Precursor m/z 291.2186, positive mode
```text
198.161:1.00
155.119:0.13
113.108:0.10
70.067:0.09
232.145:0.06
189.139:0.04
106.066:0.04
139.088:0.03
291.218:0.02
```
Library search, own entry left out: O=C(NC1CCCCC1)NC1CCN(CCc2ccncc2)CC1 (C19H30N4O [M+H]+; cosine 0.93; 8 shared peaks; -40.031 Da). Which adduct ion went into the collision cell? [M+H]+. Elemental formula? C16H26N4O. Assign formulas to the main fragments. 198.161 C10H20N3O+, 155.119 C8H15N2O+, 113.108 C6H13N2+. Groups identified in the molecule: tertiary amine; urea; pyridine; piperidine. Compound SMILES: CCCNC(=O)NC1CCN(CCc2ccncc2)CC1. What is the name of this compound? 3-propyl-1-{1-[2-(pyridin-4-yl)ethyl]piperidin-4-yl}urea. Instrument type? Bruker timsTOF Pro 2. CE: 20/40/60 eV combined. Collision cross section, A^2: 170.3.
